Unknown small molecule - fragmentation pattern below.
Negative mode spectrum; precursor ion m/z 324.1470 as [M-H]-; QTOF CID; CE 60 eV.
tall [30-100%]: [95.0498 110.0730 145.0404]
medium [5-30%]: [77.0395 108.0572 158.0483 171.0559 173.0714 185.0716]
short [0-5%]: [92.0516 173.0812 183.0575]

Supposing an [M-H]- ion, M works out to 324.1470 + 1.0073 = 325.1543 Da.
Of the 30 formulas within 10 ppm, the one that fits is C17H19N5O2 (+1.2 ppm, RDBE 11).
Candidate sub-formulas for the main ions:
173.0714 C10H9N2O-, loss of C7H9N3O
145.0404 C8H5N2O-, loss of C9H13N3O
110.0730 C5H8N3-, loss of C12H10N2O2
108.0572 C5H6N3-, loss of C12H12N2O2
77.0395 C6H5-, loss of C11H13N5O2
Annotation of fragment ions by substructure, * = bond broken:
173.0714 *Nc1ccccc1C(=O)NCC#C
110.0730 *Nc1cc(C)nn1C
108.0572 *Nc1cc(C)nn1C
77.0395 *c1ccccc1*
Structure: C#CCNC(=O)c1ccccc1NCC(=O)Nc1cc(C)nn1C (C17H19N5O2).
